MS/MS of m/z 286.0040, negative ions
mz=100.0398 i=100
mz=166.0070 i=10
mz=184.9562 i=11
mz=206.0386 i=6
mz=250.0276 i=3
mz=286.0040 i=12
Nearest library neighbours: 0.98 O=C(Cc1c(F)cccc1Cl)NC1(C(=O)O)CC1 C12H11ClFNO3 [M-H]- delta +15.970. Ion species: [M-H]-. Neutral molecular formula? C12H11Cl2NO3. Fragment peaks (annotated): 250.0276 C12H9ClNO3-; 206.0386 C11H9ClNO-; 184.9562 C8H3Cl2O-; 166.0070 C8H5ClNO-; 100.0398 C4H6NO2-. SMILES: O=C(Cc1c(Cl)cccc1Cl)NC1(C(=O)O)CC1. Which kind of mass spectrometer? Bruker timsTOF Pro 2. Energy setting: 20 eV. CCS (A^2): 165.3.
